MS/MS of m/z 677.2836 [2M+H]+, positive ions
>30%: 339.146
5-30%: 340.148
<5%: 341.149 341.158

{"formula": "C18H18N4O3", "instrument": "Bruker timsTOF Pro 2", "collision_energy": "20 eV", "ccs": "277.8"}
